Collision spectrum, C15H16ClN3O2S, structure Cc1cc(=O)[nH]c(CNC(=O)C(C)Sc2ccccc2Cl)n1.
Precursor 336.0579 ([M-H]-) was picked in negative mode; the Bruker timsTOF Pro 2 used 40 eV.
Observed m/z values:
strong (>30%): 138.067 142.972
medium (5-30%): 109.040 136.051
